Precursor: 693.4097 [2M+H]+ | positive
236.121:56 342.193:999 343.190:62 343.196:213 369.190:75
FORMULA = C18H26N4O3
PRECURSOR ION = C36H53N8O6+
RDBE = 8
SMILES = O=C(Nc1cnccc1CO)C1CCCN(C(=O)NC2CCCC2)C1
INSTRUMENT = Bruker timsTOF Pro 2
COLLISION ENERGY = 40 eV
CCS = 251.2
